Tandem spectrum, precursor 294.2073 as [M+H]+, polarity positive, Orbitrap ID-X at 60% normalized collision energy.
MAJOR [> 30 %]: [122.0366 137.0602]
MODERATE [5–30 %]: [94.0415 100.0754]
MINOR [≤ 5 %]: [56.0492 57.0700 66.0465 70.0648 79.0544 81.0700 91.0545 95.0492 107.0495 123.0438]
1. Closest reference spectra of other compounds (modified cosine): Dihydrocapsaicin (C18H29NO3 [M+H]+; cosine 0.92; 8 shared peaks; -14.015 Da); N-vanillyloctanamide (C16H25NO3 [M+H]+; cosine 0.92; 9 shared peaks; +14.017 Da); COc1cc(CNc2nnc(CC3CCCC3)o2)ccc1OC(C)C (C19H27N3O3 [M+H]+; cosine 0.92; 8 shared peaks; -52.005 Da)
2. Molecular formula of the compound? C17H27NO3
3. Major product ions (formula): 137.0602 C8H9O2+, 122.0366 C7H6O2+, 100.0754 C5H10NO+, 94.0415 C6H6O+
4. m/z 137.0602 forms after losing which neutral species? C9H19NO
5. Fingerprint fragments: 91.0545 = benzyl/tropylium; 57.0700 = butyl cation
6. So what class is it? Phenols / Methoxyphenols
7. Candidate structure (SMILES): CCCCCCCCC(=O)NCc1ccc(O)c(OC)c1
8. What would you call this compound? Nonivamide
